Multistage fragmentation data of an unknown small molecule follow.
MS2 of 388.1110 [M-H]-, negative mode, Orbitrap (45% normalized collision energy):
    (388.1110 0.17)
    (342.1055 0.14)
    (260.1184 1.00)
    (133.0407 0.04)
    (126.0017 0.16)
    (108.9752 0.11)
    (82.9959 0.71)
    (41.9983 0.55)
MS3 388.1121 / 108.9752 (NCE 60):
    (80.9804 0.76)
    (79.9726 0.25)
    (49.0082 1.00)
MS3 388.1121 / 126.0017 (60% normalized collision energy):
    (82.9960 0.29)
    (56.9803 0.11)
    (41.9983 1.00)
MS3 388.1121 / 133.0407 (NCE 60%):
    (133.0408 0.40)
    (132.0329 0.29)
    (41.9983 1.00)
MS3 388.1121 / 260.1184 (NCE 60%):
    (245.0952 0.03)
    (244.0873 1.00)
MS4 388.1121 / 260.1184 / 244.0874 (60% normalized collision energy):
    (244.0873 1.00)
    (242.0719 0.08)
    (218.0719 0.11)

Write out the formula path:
C22H18N3O2S-, minus C17H17N3O gives C5HOS-
C22H18N3O2S-, minus C17H14N2O gives C5H4NOS-
C22H18N3O2S-, minus C5H4O2S gives C17H14N3-, minus CH4 gives C16H10N3-
Question: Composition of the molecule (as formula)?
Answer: C22H19N3O2S
Question: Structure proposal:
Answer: CC(C)c1ccc(NC(=O)c2cccs2)c(-c2nc3ccccc3[nH]c2=O)c1
